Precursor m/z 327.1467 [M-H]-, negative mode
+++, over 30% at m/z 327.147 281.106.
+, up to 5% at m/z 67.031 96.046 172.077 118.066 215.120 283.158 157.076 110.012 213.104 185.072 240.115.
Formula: C17H20N4O3
Any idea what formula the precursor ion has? C17H19N4O3-
Can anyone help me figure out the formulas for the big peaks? 281.106 C15H13N4O2-, 96.046 C5H6NO-, 67.031 C3H3N2-
Does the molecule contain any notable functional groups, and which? carboxylic acid; amide; secondary amine; benzene ring; pyrrolidine; pyrazole
What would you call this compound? (2S,5R)-5-[({4-[(1H-pyrazol-1-yl)methyl]phenyl}methyl)carbamoyl]pyrrolidine-2-carboxylic acid
Annotation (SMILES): O=C(O)C1CCC(C(=O)NCc2ccc(Cn3cccn3)cc2)N1
MS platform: Bruker timsTOF Pro 2
Collision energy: 20/40/60 eV combined
Collision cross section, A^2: 181.4
